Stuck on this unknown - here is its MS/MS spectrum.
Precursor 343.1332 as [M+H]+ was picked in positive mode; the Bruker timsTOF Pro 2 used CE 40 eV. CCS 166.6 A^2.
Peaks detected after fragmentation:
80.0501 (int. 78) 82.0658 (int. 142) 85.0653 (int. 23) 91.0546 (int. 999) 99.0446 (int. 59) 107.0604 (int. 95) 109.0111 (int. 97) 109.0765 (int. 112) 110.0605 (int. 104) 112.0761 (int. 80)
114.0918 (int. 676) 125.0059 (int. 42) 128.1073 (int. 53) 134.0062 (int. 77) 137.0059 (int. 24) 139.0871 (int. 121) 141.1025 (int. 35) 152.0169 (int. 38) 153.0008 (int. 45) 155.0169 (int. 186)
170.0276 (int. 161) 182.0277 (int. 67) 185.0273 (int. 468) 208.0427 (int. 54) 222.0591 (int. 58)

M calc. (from [M+H]+): 343.1332 - 1.0073 = 342.1259 Da
There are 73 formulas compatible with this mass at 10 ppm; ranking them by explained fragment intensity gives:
C15H22N2O5S +2.9 ppm, 94%
C13H16F2N6O3 +2.1 ppm, 85%
C13H19FN6O2S -4.4 ppm, 78%
The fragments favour C15H22N2O5S (+2.9 ppm; RDBE 6).
Product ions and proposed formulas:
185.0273 C8H9O3S+, loss of C7H14N2O2
170.0276 C7H8NO2S+, loss of C8H15NO3
155.0169 C7H7O2S+, loss of C8H16N2O3
139.0871 C7H11N2O+, loss of C8H12O4S
114.0918 C6H12NO+, loss of C9H11NO4S
91.0546 C7H7+, loss of C8H16N2O5S; benzyl/tropylium
82.0658 C5H8N+, loss of C10H15NO5S
Suggested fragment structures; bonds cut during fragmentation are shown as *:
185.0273 *S(=O)(=O)c1ccccc1COC
155.0169 *Cc1ccccc1S(*)(=O)=O
114.0918 *N1CCCC1(*)COC
91.0546 *Cc1ccccc1*
So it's COCc1ccccc1S(=O)(=O)N1CCCC1(COC)C(N)=O, which fits C15H22N2O5S.
